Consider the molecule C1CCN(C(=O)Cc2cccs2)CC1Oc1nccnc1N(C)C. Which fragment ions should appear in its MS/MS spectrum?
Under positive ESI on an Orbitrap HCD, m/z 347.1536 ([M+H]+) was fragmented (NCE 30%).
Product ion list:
x <- c(84.080, 208.079, 140.082, 110.060, 166.032, 180.084, 97.011, 138.037)
relInt <- c(1.00, 0.99, 0.07, 0.04, 0.03, 0.03, 0.03, 0.02)
